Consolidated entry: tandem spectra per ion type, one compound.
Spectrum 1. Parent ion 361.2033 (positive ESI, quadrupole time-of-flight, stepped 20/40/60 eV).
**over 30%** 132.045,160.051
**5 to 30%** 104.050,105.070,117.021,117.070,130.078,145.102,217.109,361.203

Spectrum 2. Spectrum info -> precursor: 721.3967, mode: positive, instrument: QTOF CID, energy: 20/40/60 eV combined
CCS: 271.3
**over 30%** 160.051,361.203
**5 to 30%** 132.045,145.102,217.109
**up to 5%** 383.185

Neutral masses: 360.1960 from 361.2033 as [M+H]+, 360.1947 from 721.3967 as [2M+H]+.
FORMULA	C22H24N4O
FRAGMENTS	from the [M+H]+ precursor, 160.051 C8H6N3O+, 145.102 C11H13+, 130.078 C10H10+, 105.070 C8H9+, 104.050 C7H6N+
SMILES	Cc1ccccc1C1CC(N(C(=O)c2ccc3c(c2)nnn3C)C2CC2)C1
